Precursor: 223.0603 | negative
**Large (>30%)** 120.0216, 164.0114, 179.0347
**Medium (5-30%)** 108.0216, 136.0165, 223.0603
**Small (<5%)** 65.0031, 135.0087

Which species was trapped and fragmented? [M-H]-. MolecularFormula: C11H12O5. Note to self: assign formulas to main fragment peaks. 179.0347 C9H7O4-; 164.0114 C8H4O4-; 136.0165 C7H4O3-; 120.0216 C7H4O2-; 108.0216 C6H4O2-. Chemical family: Benzopyrans / 2-benzopyrans. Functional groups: lactone; phenol; alcohol; methoxy; benzene ring. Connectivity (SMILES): COc1cc(O)c2c(c1)C(O)C(C)OC2=O. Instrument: Orbitrap ID-X, MSn scans merged into one pseudo-MS2. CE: NCE 20/30/40/60 merged.
